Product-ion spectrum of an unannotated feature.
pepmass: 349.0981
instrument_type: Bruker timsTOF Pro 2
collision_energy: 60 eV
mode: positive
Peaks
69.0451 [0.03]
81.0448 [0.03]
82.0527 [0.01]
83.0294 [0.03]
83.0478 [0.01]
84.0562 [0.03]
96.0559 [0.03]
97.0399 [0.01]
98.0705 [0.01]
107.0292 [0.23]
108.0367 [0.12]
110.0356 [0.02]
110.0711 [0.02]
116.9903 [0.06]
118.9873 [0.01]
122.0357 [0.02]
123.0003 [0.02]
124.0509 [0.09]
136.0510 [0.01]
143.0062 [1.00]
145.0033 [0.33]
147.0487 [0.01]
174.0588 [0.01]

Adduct [M+H]+ -> M = 349.0981 - 1.0073 = 348.0908 Da
109 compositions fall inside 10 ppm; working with C15H14ClFN6O (+1.9 ppm; RDBE 11).
Main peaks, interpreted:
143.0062 C7H5ClF+, loss of C8H10N6O
124.0509 C5H6N3O+, loss of C10H9ClFN3
108.0367 C7H5F+, loss of C8H10ClN6O
107.0292 C7H4F+, loss of C8H11ClN6O
96.0559 C4H6N3+, loss of C11H9ClFN3O
The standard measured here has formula C15H14ClFN6O and structure Cn1cc(NC(=O)Nc2ccnn2Cc2ccc(Cl)c(F)c2)cn1.
